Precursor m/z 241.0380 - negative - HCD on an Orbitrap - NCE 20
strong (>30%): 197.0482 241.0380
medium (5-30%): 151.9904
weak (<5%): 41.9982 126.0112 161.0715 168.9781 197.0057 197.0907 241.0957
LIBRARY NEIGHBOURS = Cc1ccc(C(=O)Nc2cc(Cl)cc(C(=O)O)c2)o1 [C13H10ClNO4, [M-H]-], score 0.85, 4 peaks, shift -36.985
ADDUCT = [M-H]-
NEUTRAL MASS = 242.0458
CANDIDATE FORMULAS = C8H13ClF2N2S (-1.4 ppm), C10H11ClN2O3 (-2.2 ppm), C8H15FO3S2 (+2.5 ppm), C9H3FN8 (-4.9 ppm); 9 CHNOPSFCl formulas within 5 ppm
FORMULA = C10H11ClN2O3
PRECURSOR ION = C10H10ClN2O3-
FRAGMENTS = 197.0482 C9H10ClN2O-; 151.9904 C7H3ClNO-
SMILES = CN(C)C(=O)Nc1ccc(C(=O)O)c(Cl)c1
NAME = 2-chloro-4-[(dimethylcarbamoyl)amino]benzoic acid
